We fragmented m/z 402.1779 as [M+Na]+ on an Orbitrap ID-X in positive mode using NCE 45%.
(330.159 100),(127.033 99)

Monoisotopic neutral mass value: 379.1896
Formula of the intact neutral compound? C22H25N3O3
Connectivity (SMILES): O(CC)c1ccc(N(CCC)c2nc(C(=O)OCC)nc3ccccc23)cc1
